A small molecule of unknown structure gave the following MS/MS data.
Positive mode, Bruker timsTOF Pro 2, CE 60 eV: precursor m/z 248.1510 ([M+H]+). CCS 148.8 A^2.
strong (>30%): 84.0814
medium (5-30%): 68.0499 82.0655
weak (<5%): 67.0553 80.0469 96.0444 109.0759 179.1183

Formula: C12H17N5O
Smiles: N#CCCCC(=O)N1CCCC1Cn1ccnn1
